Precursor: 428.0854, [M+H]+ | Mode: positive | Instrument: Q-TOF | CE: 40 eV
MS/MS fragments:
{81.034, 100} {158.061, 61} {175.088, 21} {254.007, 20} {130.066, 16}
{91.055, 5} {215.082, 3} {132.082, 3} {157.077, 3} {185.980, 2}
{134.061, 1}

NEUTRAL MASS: 427.0773
FORMULA: C19H17N5O3S2
SMILES: Cc1ccc(-c2cc(NC(=O)CSc3nnc(NCc4ccco4)s3)on2)cc1
